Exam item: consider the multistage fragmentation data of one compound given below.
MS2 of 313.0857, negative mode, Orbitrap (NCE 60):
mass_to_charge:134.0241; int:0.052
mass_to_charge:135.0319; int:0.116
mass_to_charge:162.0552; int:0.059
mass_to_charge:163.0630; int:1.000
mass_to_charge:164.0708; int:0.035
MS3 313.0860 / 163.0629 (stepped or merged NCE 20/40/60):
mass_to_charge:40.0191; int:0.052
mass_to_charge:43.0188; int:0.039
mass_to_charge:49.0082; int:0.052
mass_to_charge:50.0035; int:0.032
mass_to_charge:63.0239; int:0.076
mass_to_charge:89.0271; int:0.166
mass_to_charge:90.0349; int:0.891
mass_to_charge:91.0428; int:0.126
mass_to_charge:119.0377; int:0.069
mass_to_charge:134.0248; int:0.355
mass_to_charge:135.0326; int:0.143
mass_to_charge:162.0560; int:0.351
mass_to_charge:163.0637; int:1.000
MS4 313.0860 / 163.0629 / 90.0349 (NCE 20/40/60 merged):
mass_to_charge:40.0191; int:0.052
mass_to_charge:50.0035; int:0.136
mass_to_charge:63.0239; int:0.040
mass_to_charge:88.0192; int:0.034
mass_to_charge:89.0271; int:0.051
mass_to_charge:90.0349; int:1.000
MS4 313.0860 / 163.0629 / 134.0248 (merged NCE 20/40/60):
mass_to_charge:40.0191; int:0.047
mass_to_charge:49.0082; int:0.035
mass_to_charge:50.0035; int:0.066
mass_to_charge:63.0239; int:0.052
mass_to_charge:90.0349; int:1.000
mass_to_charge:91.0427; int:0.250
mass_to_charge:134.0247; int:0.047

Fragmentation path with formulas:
C13H17N2O5S-, minus C4H8NO3S gives C9H9NO2-, minus C3H5O2 gives C6H4N-
C13H17N2O5S-, minus C4H8NO3S gives C9H9NO2-, minus C2H5 gives C7H4NO2-
Question: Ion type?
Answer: [M-H]-
Question: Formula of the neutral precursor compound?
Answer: C13H18N2O5S
Question: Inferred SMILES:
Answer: CCOC(=O)c1ccc(NS(=O)(=O)N2CCOCC2)cc1
